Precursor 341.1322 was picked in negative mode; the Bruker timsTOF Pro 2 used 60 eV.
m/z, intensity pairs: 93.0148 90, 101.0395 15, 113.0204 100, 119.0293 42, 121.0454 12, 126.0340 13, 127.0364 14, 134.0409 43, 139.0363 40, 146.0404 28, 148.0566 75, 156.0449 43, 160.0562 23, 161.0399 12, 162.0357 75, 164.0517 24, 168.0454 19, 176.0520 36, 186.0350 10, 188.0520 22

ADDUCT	[M-H]-
FORMULA	C16H20F2N2O4
PRECURSOR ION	C16H19F2N2O4-
NAME	2-{[(4R)-1-[3-(2,5-difluorophenyl)propanoyl]-4-hydroxypyrrolidin-3-yl](methyl)amino}acetic acid
SMILES	CN(CC(=O)O)C1CN(C(=O)CCc2cc(F)ccc2F)CC1O
